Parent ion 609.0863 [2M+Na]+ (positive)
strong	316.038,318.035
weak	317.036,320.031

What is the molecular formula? C11H16ClNO4S. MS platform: Bruker timsTOF Pro 2. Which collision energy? 40 eV. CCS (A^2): 245.4.
